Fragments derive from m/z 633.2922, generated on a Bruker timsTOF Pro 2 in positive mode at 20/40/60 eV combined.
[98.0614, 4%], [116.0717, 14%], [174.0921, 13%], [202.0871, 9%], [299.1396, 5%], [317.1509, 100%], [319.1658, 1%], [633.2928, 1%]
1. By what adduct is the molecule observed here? [2M+H]+
2. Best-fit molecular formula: C17H20N2O4
3. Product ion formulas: 317.1509 C17H21N2O4+, 299.1396 C17H19N2O3+, 202.0871 C12H12NO2+, 174.0921 C11H12NO+, 116.0717 C5H10NO2+
4. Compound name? 1-{2-[4-(2-oxopyrrolidin-1-yl)phenyl]acetyl}pyrrolidine-3-carboxylic acid
5. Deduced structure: O=C(O)C1CCN(C(=O)Cc2ccc(N3CCCC3=O)cc2)C1
